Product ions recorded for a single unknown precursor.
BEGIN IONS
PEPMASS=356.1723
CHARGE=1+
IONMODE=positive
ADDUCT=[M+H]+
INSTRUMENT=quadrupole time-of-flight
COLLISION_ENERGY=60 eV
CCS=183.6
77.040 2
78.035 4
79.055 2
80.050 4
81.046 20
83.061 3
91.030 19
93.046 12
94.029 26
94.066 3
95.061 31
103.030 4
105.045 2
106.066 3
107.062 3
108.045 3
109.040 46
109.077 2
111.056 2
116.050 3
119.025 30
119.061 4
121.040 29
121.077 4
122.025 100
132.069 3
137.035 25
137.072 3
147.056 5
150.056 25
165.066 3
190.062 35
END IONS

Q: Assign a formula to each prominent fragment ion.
190.062 C9H8N3O2+, 122.025 C6H4NO2+, 119.025 C6H3N2O+, 109.040 C5H5N2O+, 95.061 C5H7N2+
Fragment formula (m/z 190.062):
C9H8N3O2+
Fragment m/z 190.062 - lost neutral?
C9H14N2O
Based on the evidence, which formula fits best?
C18H21N5O3
Total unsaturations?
11
Structure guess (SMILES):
CCOc1ncccc1-c1nnc(C2CCCOC2c2cnn(C)c2)o1
